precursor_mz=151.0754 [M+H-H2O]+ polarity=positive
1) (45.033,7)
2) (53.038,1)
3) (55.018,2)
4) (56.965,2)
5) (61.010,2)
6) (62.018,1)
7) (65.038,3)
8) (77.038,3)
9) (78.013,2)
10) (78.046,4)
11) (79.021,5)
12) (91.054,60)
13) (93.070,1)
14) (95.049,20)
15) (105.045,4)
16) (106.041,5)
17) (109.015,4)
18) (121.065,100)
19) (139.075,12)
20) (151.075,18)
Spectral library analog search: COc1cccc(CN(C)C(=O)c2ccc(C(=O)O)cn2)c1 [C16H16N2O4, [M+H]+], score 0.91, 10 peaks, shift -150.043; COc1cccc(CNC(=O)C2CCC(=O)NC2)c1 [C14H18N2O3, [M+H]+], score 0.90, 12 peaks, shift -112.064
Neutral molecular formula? C9H12O3
Is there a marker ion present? 121.065 = methoxybenzyl; 91.054 = benzyl/tropylium; 77.038 = phenyl
Double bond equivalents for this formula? 4
What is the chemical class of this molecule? Benzene and substituted derivatives / Methoxybenzenes
Connectivity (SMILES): c1(OC)ccc(CO)c(OC)c1
Compound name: 2,4-Dimethoxybenzyl alcohol
MS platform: Orbitrap ID-X
Collision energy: NCE 30
